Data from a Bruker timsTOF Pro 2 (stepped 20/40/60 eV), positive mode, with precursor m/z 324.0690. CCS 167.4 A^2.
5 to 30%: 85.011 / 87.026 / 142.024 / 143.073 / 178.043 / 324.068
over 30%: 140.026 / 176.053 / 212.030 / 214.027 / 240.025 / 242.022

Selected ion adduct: [M+H]+. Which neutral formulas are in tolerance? C13H14ClN5OS (+3.0 ppm), C15H11F2NO5 (+3.7 ppm), C11H16ClFN3O3P (+4.8 ppm); 75 CHNOPSFCl formulas within 10 ppm. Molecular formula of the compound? C13H14ClN5OS. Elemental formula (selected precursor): C13H15ClN5OS+. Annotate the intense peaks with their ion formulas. 240.025 C11H11ClNOS+, 212.030 C10H11ClNS+, 176.053 C10H10NS+, 140.026 C7H7ClN+, 85.011 C4H5S+. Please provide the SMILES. Cn1nnnc1SC1CCCN(c2ccccc2Cl)C1=O. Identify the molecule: 1-(2-chlorophenyl)-3-[(1-methyl-1H-1,2,3,4-tetrazol-5-yl)sulfanyl]piperidin-2-one.
